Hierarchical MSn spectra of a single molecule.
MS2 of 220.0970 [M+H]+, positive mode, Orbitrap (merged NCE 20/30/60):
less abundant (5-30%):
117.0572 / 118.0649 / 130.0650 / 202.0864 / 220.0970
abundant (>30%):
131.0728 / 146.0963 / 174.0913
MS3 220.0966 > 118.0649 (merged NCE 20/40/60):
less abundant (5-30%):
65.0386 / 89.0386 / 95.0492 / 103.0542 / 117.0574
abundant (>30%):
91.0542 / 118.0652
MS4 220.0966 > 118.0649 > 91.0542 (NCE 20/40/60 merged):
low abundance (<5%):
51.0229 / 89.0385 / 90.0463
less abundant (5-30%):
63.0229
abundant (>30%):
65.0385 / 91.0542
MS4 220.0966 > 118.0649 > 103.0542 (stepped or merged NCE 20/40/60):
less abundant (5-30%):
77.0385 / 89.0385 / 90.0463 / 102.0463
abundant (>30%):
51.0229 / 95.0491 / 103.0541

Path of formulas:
C12H14NO3+ -(C4H6O3)-> C8H8N+ -(CHN)-> C7H7+
C12H14NO3+ -(C4H6O3)-> C8H8N+ -(HN)-> C8H7+
{"formula": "C12H13NO3", "smiles": "O=C(O)CN1C(=O)CCCc2ccccc21"}
